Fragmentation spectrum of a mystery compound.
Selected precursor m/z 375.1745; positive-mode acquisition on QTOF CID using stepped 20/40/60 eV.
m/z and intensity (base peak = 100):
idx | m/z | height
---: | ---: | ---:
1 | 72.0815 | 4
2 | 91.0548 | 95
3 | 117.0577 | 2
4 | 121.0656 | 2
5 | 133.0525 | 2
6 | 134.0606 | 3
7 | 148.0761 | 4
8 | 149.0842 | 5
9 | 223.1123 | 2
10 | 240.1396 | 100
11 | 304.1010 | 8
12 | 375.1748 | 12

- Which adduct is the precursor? [M+H]+
- Theoretical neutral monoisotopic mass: 374.1664
- Precursor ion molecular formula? C20H27N2O3S+
- What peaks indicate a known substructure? 91.0548 = benzyl/tropylium
- What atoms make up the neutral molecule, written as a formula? C20H26N2O3S
- How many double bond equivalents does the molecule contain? 9
- What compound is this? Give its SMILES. C1CCCN1C(CNS(=O)(=O)Cc1ccccc1)c1ccc(OC)cc1
